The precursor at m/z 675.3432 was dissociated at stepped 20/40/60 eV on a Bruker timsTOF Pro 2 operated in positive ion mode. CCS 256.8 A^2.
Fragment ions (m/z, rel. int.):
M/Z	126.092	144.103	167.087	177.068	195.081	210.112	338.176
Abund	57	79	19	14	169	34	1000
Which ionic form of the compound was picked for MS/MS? [2M+H]+. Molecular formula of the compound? C21H23NO3. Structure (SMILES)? C(=O)(C1CC1c1ccc2ccccc2c1)N1CC(C)C(CC(=O)O)C1.
